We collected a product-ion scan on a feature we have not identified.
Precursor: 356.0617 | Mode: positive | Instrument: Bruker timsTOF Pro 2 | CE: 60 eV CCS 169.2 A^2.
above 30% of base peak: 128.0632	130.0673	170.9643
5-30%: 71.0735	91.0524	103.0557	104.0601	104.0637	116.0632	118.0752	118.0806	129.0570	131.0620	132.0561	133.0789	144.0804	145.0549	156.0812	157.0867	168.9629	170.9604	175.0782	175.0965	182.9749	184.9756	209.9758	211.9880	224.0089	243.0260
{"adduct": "[M+H]+", "precursor_ion": "C14H19BrN3O3+", "formula": "C14H18BrN3O3", "smiles": "NC(=O)NC(=O)CCN1CCOC(c2cccc(Br)c2)C1"}
